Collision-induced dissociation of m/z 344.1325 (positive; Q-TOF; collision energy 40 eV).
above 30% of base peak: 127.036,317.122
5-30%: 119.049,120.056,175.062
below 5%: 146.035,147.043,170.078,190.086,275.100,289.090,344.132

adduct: [M+H]+
formula: C17H15F2N5O
smiles: CCN(Cc1c(F)cccc1F)C(=O)c1ccnc(-n2cncn2)c1
name: N-[(2,6-difluorophenyl)methyl]-N-ethyl-2-(1H-1,2,4-triazol-1-yl)pyridine-4-carboxamide
